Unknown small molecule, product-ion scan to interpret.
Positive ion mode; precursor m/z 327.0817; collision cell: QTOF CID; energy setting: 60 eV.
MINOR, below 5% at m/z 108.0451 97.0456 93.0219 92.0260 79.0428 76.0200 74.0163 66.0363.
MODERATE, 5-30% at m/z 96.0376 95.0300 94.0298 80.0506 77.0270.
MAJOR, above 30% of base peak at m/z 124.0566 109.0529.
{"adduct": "[M+H]+", "neutral_mass": "326.0737", "precursor_ion": "C14H16FN2O4S+", "fragments": "124.0566 C7H7FN+; 97.0456 C6H6F+; 96.0376 C6H5F+; 95.0300 C6H4F+", "formula": "C14H15FN2O4S", "rdbe": "8", "groups": "alcohol, methoxy, aniline nitrogen, sulfonamide, benzene ring, pyridine, aryl fluoride", "smiles": "COc1ccc(S(=O)(=O)N(CCO)c2cccc(F)c2)cn1"}
